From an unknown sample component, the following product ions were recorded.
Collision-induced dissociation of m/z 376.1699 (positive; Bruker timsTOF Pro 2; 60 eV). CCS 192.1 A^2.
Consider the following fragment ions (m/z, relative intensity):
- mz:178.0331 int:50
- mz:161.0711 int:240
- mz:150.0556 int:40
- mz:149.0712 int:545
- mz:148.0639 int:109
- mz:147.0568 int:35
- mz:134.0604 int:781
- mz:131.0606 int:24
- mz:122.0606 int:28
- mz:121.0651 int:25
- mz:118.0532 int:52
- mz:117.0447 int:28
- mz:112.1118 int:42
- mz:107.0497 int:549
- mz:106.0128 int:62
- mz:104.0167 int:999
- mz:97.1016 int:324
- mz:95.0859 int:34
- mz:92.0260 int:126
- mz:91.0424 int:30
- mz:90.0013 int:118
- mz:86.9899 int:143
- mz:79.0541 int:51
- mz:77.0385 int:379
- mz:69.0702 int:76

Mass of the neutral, [M+H]+ basis: 376.1699 - 1.0073 = 375.1626 Da
formula_candidates=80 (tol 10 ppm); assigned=C19H25N3O3S; error=+2.6 ppm; rdbe=9
Identify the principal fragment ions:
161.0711 C9H9N2O+, loss of C10H17NO2S
149.0712 C8H9N2O+, loss of C11H17NO2S
148.0639 C8H8N2O+, loss of C11H18NO2S
107.0497 C7H7O+, loss of C12H19N3O2S
104.0167 C3H6NOS+, loss of C16H20N2O2
97.1016 C7H13+, loss of C12H13N3O3S
90.0013 C2H4NOS+, loss of C17H22N2O2
86.9899 C3H3OS+, loss of C16H23N3O2
77.0385 C6H5+, loss of C13H21N3O3S; phenyl
Substructure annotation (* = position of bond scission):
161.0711 *Cc1nc(-c2cccc(*)c2)no1
107.0497 *c1cccc(OC)c1
104.0167 *CSCC(=O)N*
97.1016 *C1CCCCC1C
Spectrum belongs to 2-({[3-(3-methoxyphenyl)-1,2,4-oxadiazol-5-yl]methyl}sulfanyl)-N-(2-methylcyclohexyl)acetamide (C19H25N3O3S); structure given as COc1cccc(-c2noc(CSCC(=O)NC3CCCCC3C)n2)c1.
